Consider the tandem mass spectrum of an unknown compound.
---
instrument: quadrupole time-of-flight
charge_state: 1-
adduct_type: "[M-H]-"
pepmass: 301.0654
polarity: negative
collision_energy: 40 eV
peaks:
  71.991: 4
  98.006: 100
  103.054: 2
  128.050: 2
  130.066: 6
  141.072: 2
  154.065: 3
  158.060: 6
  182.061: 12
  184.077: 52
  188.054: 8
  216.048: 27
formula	C15H14N2O3S
smiles	Cc1nscc1C(=O)N1Cc2ccccc2CC1C(=O)O
name	2-(3-methyl-1,2-thiazole-4-carbonyl)-1,2,3,4-tetrahydroisoquinoline-3-carboxylic acid
